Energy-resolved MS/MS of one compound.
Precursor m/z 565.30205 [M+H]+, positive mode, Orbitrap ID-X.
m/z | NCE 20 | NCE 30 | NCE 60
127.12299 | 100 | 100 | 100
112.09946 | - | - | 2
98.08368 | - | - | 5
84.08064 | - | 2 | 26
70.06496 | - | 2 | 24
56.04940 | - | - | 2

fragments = 127.12299 C7H15N2+, 84.08064 C5H10N+, 70.06496 C4H8N+
formula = C32H36N8O2
smiles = n1cc(C(=O)Nc2cccc3c2c(C2CC2)nn3Cc2cccc(C)n2)n2ccc(OCCN3CCN(C)CC3)cc12
